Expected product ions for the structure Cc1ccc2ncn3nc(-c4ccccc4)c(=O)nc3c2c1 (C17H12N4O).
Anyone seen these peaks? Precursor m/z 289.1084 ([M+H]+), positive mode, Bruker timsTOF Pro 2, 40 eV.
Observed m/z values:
tall:
143.061
medium:
77.039 [C6H5+] 89.039 104.050 116.050 186.067 261.115 [C16H13N4+]
short:
158.072
